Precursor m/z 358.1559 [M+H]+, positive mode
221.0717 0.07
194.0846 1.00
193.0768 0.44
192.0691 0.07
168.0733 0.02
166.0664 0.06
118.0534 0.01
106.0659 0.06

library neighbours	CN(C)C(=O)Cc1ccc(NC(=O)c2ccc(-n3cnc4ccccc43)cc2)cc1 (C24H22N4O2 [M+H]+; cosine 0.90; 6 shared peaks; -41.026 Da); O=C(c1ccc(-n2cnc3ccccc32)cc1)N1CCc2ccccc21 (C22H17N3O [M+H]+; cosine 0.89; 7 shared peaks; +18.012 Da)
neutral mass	357.1477
formula	C22H19N3O2
fragments	221.0717 C14H9N2O+; 194.0846 C13H10N2+; 193.0768 C13H9N2+; 192.0691 C13H8N2+; 166.0664 C12H8N+; 106.0659 C7H8N+
smiles	COCc1ccc(NC(=O)c2ccc(-n3cnc4ccccc43)cc2)cc1
instrument	Bruker timsTOF Pro 2
collision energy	60 eV
ccs	201.3
